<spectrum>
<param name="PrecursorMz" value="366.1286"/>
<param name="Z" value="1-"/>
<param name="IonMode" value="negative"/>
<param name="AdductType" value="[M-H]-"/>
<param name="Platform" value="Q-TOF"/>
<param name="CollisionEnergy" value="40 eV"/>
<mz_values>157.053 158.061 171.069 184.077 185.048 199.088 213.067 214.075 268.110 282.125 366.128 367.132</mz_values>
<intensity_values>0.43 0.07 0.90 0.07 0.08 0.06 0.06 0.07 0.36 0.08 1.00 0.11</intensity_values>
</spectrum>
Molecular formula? C20H21N3O2S. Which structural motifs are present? amide; tertiary amine; benzene ring; pyridine; piperazine; thiophene. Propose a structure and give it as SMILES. Cc1cccc2c(O)c(C(=O)N3CCN(Cc4cccs4)CC3)cnc12.
